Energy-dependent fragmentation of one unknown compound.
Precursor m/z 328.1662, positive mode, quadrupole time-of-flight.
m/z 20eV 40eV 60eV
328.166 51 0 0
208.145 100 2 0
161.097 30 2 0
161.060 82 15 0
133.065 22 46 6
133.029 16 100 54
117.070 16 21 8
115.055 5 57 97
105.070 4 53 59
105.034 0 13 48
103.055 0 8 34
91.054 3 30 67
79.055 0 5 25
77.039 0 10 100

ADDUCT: [M+H]+
FRAGMENTS: 161.060 C10H9O2+; 133.065 C9H9O+; 133.029 C8H5O2+; 117.070 C9H9+; 115.055 C9H7+; 105.070 C8H9+; 105.034 C7H5O+; 103.055 C8H7+
FORMULA: C18H21N3O3
SMILES: Cc1cnn(C2C(O)CC2NC(=O)c2ccccc2OC2CC2)c1
